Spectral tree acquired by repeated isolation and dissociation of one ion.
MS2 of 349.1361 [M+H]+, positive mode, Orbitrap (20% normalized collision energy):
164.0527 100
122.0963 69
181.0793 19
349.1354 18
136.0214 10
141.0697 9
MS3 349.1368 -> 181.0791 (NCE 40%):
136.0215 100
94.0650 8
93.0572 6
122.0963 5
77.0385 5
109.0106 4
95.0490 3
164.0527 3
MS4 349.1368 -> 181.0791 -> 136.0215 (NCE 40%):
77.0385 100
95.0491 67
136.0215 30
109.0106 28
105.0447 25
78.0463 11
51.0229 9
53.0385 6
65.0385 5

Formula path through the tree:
C21H21N2OS+ -(C12H8O)-> C9H13N2S+ -(C2H7N)-> C7H6NS+
{"formula": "C21H20N2OS", "name": "N-ethyl-N'-(1-naphthylacetyl)-N-phenylthiourea", "smiles": "C(C(=O)NC(=S)N(CC)c1ccccc1)c1cccc2ccccc12"}
